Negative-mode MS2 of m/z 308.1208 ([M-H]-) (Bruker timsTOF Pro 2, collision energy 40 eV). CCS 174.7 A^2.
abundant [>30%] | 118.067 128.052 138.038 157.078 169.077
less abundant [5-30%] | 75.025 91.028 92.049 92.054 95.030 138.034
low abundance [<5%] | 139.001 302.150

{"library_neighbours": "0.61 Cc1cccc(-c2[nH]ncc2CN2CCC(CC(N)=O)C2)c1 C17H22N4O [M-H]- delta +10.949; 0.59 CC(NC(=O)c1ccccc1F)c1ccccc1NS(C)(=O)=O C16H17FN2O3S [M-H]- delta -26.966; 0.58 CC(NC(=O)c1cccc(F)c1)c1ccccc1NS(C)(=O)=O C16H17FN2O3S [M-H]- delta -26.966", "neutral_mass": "309.1277", "candidate_formulas": "C18H16FN3O (+1.1 ppm), C10H17F6N3O (+1.6 ppm), C7H19ClF3N7O (-3.5 ppm), C10H20F5N3S (-5.6 ppm), C8H20ClN9S (+9.7 ppm); 33 CHNOPSFCl formulas within 10 ppm", "formula": "C18H16FN3O", "fragments": "169.077 C11H9N2-; 138.038 C7H5FNO-; 138.034 C10H4N-; 118.067 C8H8N-; 75.025 C6H3-", "rdbe": "12", "groups": "amide, benzene ring, pyrazole, aryl fluoride", "smiles": "O=C(NCCc1cnn(-c2ccccc2)c1)c1cccc(F)c1"}
